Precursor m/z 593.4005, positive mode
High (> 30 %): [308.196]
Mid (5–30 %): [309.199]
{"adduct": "[2M+Na]+", "neutral_mass": "285.2052", "formula": "C14H27N3O3", "precursor_ion": "C28H54N6NaO6+", "instrument": "Bruker timsTOF Pro 2", "collision_energy": "40 eV", "ccs": "250.7"}
